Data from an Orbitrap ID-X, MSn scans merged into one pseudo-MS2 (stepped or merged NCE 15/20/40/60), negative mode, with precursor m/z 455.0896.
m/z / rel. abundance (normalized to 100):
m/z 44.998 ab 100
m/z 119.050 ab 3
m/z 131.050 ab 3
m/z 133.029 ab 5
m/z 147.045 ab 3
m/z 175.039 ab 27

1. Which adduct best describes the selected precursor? [M+HCOO]-
2. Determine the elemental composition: C21H18N2O5S
3. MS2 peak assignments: 147.045 C9H7O2-, 133.029 C8H5O2-, 131.050 C9H7O-, 119.050 C8H7O-
4. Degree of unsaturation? 14
5. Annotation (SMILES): c1c(C)c2ccc(OCCSc3nnc(-c4cccc(OC)c4)o3)cc2oc1=O
